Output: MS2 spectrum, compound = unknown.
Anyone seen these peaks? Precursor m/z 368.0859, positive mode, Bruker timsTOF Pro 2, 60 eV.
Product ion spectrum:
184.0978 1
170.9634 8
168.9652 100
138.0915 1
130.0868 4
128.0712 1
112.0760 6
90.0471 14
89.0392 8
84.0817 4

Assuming [M+H]+, subtracting the adduct gives 368.0859 - 1.0073 = 367.0786 Da for the neutral.
The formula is C17H22BrNO3 (+0.9 ppm, RDBE 7).
Interpreting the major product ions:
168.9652 C7H6Br+, loss of C10H17NO3
130.0868 C6H12NO2+, loss of C11H11BrO
112.0760 C6H10NO+, loss of C11H13BrO2
90.0471 C7H6+, loss of C10H17BrNO3
89.0392 C7H5+, loss of C10H18BrNO3
84.0817 C5H10N+, loss of C12H13BrO3; tetrahydropyridinium (piperidine type)
Which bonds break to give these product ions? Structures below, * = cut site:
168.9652 *Cc1ccccc1Br
130.0868 *N1CCC(C(=O)O)CC1
90.0471 *Cc1ccccc1*
89.0392 *Cc1ccccc1*
Final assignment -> 1-{2-[(2-bromophenyl)methyl]butanoyl}piperidine-4-carboxylic acid, C17H22BrNO3, CCC(Cc1ccccc1Br)C(=O)N1CCC(C(=O)O)CC1
